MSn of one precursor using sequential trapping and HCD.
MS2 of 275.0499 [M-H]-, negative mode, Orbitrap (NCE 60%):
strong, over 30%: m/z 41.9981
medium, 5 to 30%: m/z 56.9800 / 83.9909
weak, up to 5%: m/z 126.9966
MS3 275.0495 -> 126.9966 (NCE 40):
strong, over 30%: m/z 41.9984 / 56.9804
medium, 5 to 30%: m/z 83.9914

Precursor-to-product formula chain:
C13H11N2O3S- -(C9H8O2)-> C4H3N2OS-
{"formula": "C13H12N2O3S", "smiles": "c1(C(=O)NCC(C(=O)O)c2ccccc2)cscn1"}
